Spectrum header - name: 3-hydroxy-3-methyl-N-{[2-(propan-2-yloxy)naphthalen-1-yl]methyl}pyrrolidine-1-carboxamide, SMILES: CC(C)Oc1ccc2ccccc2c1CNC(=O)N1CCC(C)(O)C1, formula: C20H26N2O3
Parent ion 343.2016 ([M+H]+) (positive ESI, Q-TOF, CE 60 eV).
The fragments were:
#m/z,相対強度
82.0653,3
84.0812,26
100.0396,3
127.0550,17
128.0635,54
129.0703,100
157.0655,35
